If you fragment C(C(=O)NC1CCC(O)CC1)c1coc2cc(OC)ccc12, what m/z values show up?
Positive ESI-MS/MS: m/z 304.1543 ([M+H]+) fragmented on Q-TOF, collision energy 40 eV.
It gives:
77.040	3	C6H5+
79.055	10	C6H7+
81.071	24	C6H9+
103.055	3	C8H7+
105.071	15	C8H9+
120.058	4	C8H8O+
133.065	6	C9H9O+
135.081	53	C9H11O+
136.076	6	C8H10NO+
147.045	3	C9H7O2+
148.053	6	C9H8O2+
161.061	100	C10H9O2+
163.076	26	C10H11O2+
164.071	4	C9H10NO2+
189.055	4	C11H9O3+
206.082	2	C11H12NO3+
Collision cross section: 175.8
